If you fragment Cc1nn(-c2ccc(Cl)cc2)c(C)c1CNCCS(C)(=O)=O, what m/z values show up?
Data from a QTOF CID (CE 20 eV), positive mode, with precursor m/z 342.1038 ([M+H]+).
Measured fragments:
136.0433	127	C4H10NO2S+
207.0690	444	C11H12ClN2+
219.0688	999	C12H12ClN2+
342.1050	838	C15H21ClN3O2S+
Ion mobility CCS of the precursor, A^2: 174.6
